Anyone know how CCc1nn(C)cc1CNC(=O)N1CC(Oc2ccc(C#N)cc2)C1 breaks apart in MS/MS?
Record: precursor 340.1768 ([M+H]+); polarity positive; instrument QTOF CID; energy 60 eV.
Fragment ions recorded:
strong (30-100%): m/z 166.0984 [C8H12N3O+],126.1035 [C6H12N3+],123.0925 [C7H11N2+],109.0766 [C6H9N2+],95.0610 [C5H7N2+]
medium (5-30%): m/z 168.1142 [C8H14N3O+],132.0451 [C8H6NO+],111.0924 [C6H11N2+],108.0690 [C6H8N2+],104.0503 [C7H6N+],97.0768 [C5H9N2+],83.0604 [C4H7N2+],82.0653,80.0497 [C5H6N+],77.0391 [C6H5+],67.0419 [C4H5N+]
Ion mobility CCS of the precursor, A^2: 172.5
